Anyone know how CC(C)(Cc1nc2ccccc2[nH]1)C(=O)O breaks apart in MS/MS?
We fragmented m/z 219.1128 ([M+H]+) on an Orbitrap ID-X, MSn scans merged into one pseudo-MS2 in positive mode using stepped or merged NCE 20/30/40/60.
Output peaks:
m/z 173.107 I 100.0 (C11H13N2+), m/z 158.084 I 61.1 (C10H10N2+), m/z 157.076 I 40.1 (C10H9N2+), m/z 132.068 I 39.6 (C8H8N2+), m/z 131.060 I 29.4 (C8H7N2+), m/z 201.102 I 25.5 (C12H13N2O+), m/z 65.038 I 13.3 (C5H5+), m/z 156.068 I 11.2 (C10H8N2+), m/z 133.076 I 10.2 (C8H9N2+), m/z 92.049 I 8.8, m/z 77.038 I 6.7 (C6H5+), m/z 104.049 I 6.1, m/z 118.053 I 6.0 (C7H6N2+), m/z 119.060 I 5.2 (C7H7N2+), m/z 55.054 I 4.5 (C4H7+), m/z 219.113 I 4.4 (C12H15N2O2+)
